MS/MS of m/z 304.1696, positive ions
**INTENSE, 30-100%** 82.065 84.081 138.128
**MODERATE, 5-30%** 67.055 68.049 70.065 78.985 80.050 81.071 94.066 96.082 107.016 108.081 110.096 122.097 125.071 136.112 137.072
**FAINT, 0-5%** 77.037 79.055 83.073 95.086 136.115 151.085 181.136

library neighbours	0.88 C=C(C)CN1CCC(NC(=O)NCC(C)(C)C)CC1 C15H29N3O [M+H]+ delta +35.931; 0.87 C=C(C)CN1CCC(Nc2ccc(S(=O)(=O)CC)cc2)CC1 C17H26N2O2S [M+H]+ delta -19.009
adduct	[M+H]+
neutral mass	303.1617
candidate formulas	C13H23ClFN5 (-0.9 ppm), C11H19F2N7O (+1.3 ppm), C13H25N3O3S (+2.2 ppm), C18H22FNO2 (-3.7 ppm), C10H24ClF2N5O (-4.7 ppm); 19 CHNOPSFCl formulas within 10 ppm
formula	C13H25N3O3S
precursor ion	C13H26N3O3S+
diagnostic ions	84.081 = tetrahydropyridinium (piperidine type)
smiles	C=C(C)CN1CCC(NC(=O)NCCS(C)(=O)=O)CC1
instrument	Bruker timsTOF Pro 2
collision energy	60 eV
ccs	164.6
